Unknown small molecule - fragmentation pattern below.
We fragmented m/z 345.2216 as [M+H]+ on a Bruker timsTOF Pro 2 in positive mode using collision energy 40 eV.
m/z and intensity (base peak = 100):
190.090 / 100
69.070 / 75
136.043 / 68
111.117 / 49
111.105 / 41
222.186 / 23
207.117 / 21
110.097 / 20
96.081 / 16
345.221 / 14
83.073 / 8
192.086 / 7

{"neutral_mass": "344.2134", "precursor_ion": "C17H33N2O3S+", "fragments": "190.090 C8H16NO2S+; 136.043 C4H10NO2S+; 111.117 C8H15+; 111.105 C7H13N+; 69.070 C5H9+", "formula": "C17H32N2O3S", "rdbe": "3", "groups": "amide; tertiary amine; piperidine", "smiles": "CS(=O)(=O)CCN1CCC(NC(=O)C(C)CC2CCCC2)CC1"}
